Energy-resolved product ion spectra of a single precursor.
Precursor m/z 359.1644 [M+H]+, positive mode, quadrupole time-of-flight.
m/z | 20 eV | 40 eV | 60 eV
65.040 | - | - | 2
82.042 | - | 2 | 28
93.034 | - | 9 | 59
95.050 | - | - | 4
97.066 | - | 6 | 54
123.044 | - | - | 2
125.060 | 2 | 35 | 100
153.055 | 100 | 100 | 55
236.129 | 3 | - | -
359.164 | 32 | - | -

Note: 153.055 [C8H9O3+] is the top peak at low CE, replaced by 125.060 [C7H9O2+] once the energy is high.
Key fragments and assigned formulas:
153.055 C8H9O3+, 125.060 C7H9O2+, 97.066 C6H9O+, 93.034 C6H5O+, 82.042 C5H6O+
What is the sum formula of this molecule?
C16H26N2O5S
Identify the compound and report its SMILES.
CCCS(=O)(=O)NC1CCN(Cc2cc(C)c(C(=O)OC)o2)CC1
Name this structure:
methyl 3-methyl-5-{[4-(propane-1-sulfonamido)piperidin-1-yl]methyl}furan-2-carboxylate
